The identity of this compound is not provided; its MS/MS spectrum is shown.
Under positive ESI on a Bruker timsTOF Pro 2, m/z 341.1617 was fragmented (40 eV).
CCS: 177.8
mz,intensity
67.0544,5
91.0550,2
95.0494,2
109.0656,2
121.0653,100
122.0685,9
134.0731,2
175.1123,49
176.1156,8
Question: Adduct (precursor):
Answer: [M+H]+
Question: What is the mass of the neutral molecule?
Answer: 340.1535
Question: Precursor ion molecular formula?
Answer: C18H21N4O3+
Question: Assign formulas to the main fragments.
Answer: 175.1123 C12H15O+, 121.0653 C8H9O+, 67.0544 C5H7+
Question: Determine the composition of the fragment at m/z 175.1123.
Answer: C12H15O+
Question: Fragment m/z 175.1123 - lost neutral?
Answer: C6H6N4O2
Question: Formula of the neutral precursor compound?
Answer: C18H20N4O3
Question: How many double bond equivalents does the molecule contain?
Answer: 11
Question: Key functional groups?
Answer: methoxy; benzene ring
Question: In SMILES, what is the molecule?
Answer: COc1ccc(C2(c3nc(Cc4noc(C)n4)no3)CCCC2)cc1
